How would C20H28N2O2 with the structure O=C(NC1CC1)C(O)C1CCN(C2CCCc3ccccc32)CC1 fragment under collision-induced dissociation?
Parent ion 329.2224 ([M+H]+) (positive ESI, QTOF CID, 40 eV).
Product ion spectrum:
  91.0551;13 [C7H7+]
  96.0814;3 [C6H10N+]
  114.0920;30 [C6H12NO+]
  116.0625;3 [C9H8+]
  129.0706;4 [C10H9+]
  131.0862;100 [C10H11+]
  142.0870;17 [C7H12NO2+]
  199.1448;4 [C10H19N2O2+]
